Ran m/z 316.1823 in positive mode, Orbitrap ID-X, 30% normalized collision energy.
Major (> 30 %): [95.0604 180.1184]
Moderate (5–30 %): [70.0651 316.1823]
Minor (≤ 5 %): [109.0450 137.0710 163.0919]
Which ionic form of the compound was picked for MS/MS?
[M+H]+
Formula:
C18H22FN3O
Top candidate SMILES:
Cn1cc(CCC(=O)N2CCCC2Cc2cccc(F)c2)cn1
